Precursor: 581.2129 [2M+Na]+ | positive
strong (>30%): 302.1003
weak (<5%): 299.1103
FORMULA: C14H17NO5
FRAGMENTS: 302.1003 C14H17NNaO5+
INSTRUMENT: Bruker timsTOF Pro 2
COLLISION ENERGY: 20 eV
CCS: 234.2
